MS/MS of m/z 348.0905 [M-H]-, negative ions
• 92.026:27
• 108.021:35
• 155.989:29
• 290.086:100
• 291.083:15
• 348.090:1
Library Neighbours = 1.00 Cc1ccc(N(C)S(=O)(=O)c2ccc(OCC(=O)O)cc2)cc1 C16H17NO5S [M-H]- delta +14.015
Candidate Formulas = C14H17F2NO7 (+1.3 ppm), C17H19NO5S (-1.8 ppm), C8H18F3N7OS2 (+3.3 ppm), C11H24ClNO7S (+4.5 ppm), C11H17F2N7S2 (+6.5 ppm); 85 CHNOPSFCl formulas within 10 ppm
Formula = C17H19NO5S
Rdbe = 9
Smiles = CCc1ccccc1N(C)S(=O)(=O)c1ccc(OCC(=O)O)cc1
Name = 2-{4-[(2-ethylphenyl)(methyl)sulfamoyl]phenoxy}acetic acid
Instrument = Bruker timsTOF Pro 2
Collision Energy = 20/40/60 eV combined
Ccs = 178.5
